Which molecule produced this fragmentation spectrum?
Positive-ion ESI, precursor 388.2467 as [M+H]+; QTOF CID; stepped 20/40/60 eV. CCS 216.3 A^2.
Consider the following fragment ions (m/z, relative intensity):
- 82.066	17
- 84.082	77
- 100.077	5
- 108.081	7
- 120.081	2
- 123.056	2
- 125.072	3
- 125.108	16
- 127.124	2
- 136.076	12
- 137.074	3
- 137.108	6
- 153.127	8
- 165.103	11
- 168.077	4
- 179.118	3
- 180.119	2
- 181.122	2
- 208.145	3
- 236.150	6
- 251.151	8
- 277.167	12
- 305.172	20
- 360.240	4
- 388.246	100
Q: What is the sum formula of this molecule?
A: C19H29N7O2
Q: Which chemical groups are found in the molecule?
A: amide, secondary amine, piperidine
Q: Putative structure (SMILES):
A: Cc1c(C(=O)NC(C)c2nc(C3CCCCC3)no2)nnn1C1CCNCC1
